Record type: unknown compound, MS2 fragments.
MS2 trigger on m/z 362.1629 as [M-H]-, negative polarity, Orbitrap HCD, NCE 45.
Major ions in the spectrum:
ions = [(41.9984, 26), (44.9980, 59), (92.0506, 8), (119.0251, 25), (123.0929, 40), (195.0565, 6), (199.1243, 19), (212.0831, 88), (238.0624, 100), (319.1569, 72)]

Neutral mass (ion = [M-H]-): 362.1629 + 1.0073 = 363.1702 Da.
For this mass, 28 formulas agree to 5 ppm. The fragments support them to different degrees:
C12H23ClFN9O +1.0 ppm, 65%
C11H23FN9O2P +1.5 ppm, 100%
C20H21N5O2 +1.8 ppm, 100%
C12H22F5N5O2 +2.2 ppm, 73%
C12H25N7O4S +3.6 ppm, 74%
Fragment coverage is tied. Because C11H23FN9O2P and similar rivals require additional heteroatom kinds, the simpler C20H21N5O2 is chosen (+1.8 ppm; RDBE 13).
Main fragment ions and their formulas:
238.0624 C13H8N3O2-, loss of C7H12N2
212.0831 C12H10N3O-, loss of C8H10N2O
195.0565 C12H7N2O-, loss of C8H13N3O
123.0929 C7H11N2-, loss of C13H9N3O2
119.0251 C6H3N2O-, loss of C14H17N3O
92.0506 C6H6N-, loss of C14H14N4O2
41.9984 CNO-, loss of C19H20N4O; cyanate
What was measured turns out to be CC(C)(C)c1cc(C(=O)Nc2cccc(C(=O)Nc3ccncc3)c2)n[nH]1, i.e. C20H21N5O2.
